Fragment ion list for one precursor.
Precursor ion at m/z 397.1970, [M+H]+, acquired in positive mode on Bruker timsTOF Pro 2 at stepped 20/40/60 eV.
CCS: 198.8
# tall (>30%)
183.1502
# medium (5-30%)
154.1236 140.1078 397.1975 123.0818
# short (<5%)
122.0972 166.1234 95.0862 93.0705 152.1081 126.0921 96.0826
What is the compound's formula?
C18H23F3N6O
Functional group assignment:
primary amine, tertiary amine, benzene ring, pyrrolidine, trifluoromethyl
Structure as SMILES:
NCC1CN(Cc2nnnn2-c2ccc(C(F)(F)F)cc2)CC12CCOCC2
